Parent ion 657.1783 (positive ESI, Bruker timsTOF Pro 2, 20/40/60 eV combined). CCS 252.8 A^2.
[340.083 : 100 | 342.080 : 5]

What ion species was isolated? [2M+Na]+. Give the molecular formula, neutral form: C13H19NO6S. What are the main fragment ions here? 340.083 C13H19NNaO6S+. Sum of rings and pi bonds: 5.
